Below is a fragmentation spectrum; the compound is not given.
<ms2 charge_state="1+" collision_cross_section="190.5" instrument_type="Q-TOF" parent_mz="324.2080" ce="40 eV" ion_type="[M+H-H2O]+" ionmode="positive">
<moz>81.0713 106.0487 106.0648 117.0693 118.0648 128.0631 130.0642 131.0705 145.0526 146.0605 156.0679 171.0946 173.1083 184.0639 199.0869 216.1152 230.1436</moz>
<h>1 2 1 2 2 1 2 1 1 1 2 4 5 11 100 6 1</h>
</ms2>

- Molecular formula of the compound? C20H27N3O2
- Inferred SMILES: CCc1c(C(=O)NCC2(O)CCCCCC2)cnn1-c1ccccc1
- Library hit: 5-ethyl-N-[(1-hydroxycycloheptyl)methyl]-1-phenyl-1H-pyrazole-4-carboxamide
